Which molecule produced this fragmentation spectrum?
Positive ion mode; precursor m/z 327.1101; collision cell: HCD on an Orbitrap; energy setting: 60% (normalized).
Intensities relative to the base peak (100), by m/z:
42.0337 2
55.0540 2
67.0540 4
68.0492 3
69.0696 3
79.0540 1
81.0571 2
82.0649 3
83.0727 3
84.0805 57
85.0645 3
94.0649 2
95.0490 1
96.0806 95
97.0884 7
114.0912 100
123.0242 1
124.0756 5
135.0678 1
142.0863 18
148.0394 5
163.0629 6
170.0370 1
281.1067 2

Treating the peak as [M+H]+ leaves a neutral of 327.1101 - 1.0073 = 326.1028 Da.
Elemental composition C15H19ClN2O4 (-1.6 ppm, RDBE 7), picked from 32 formulas within 5 ppm.
Fragment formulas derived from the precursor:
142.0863 C7H12NO2+, loss of C8H8ClNO2
114.0912 C6H12NO+, loss of C9H8ClNO3
97.0884 C6H11N+, loss of C9H9ClNO4
96.0806 C6H10N+, loss of C9H10ClNO4
84.0805 C5H10N+, loss of C10H10ClNO4
Bond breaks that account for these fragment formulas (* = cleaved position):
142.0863 *CN1CCCC1(C)C(=O)O
114.0912 *C(=O)C1(C)CCCN1*
97.0884 *CN1CCCC1(*)C
96.0806 *CN1CCCC1(*)C
The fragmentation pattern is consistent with COc1ccc(NC(=O)CN2CCCC2(C)C(=O)O)cc1Cl, formula C15H19ClN2O4.
